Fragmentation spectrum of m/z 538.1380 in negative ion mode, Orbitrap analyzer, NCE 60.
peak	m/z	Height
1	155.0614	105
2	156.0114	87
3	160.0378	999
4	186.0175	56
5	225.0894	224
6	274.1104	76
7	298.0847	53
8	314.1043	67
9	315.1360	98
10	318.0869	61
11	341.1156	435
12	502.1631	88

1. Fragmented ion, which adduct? [M+Cl]-
2. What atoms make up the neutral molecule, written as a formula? C26H20F3N7O
3. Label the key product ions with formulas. 502.1631 C26H19F3N7O-; 341.1156 C19H13N6O-; 315.1360 C18H15N6-; 314.1043 C18H12N5O-; 225.0894 C11H9N6-
4. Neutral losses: ClH (hydrogen chloride) to 502.1631
5. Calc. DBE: 19
6. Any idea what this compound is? NVP-BHG712
7. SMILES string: Cc1ccc(C(=O)Nc2cccc(C(F)(F)F)c2)cc1Nc1nc(-c2cccnc2)nc2c1cnn2C
